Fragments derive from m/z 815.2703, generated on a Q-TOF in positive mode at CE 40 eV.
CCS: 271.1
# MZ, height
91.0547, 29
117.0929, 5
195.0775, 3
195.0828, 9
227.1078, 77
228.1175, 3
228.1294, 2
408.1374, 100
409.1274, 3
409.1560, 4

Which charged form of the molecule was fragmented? [2M+H]+. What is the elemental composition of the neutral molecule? C22H21N3O3S. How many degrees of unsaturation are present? 14. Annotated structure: COc1cc(CNC(=O)Cc2cn3ccsc3n2)ccc1OCc1ccccc1.
